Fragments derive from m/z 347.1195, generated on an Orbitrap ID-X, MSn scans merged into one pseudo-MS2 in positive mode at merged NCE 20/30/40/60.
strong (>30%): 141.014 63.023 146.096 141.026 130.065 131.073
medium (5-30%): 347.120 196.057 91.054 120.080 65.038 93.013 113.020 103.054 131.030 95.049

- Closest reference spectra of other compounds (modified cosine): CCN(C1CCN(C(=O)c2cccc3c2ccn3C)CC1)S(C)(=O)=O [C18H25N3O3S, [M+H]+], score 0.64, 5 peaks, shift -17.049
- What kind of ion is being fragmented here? [M+H]+
- Mass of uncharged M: 346.1129
- Empirical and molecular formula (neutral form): C18H16F2N2O3
- Structure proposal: Cc1ccc(N2CC(CNC(=O)c3c(F)cccc3F)OC2=O)cc1
